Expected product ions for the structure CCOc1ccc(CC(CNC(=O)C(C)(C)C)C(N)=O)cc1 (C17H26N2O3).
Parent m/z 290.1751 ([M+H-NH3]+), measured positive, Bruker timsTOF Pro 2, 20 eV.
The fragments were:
102.0917 0.15 C5H12NO+
107.0491 0.04 C7H7O+
133.0648 0.03 C9H9O+
135.0807 0.28 C9H11O+
161.0600 0.02 C10H9O2+
161.0965 0.03 C11H13O+
177.0913 0.02 C11H13O2+
189.0917 1.00 C12H13O2+
262.1796 0.02 C16H24NO2+
290.1746 0.07 C17H24NO3+
CCS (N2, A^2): 170.9
